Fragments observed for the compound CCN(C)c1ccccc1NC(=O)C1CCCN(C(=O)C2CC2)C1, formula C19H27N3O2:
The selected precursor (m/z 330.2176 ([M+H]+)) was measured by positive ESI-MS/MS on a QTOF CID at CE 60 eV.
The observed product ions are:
82.066:2[C5H8N+] 84.081:100[C5H10N+] 92.050:2[C6H6N+] 96.081:4[C6H10N+] 107.060:3[C6H7N2+] 110.061:3[C6H8NO+] 112.076:63[C6H10NO+] 119.061:5[C7H7N2+] 121.076:3[C7H9N2+] 122.084:14[C7H10N2+] 133.077:5[C8H9N2+] 147.092:4[C9H11N2+] 151.124:2[C9H15N2+] 152.108:3[C9H14NO+] 171.093:2[C11H11N2+] 185.107:6[C12H13N2+] 199.123:4[C13H15N2+]
CCS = 175.1
